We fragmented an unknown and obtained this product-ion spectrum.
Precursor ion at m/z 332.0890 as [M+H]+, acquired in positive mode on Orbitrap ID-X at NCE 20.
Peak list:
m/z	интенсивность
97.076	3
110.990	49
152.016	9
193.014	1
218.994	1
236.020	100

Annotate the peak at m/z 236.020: C11H10NOS2+
Assign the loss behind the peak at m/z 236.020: C5H8N2
Predicted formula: C16H17N3OS2
What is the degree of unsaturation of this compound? 10
Substructures: amide, thiophene, pyrazole
Q: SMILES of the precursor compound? Cc1cc(C)nn1C(CNC(=O)c1cccs1)c1cccs1
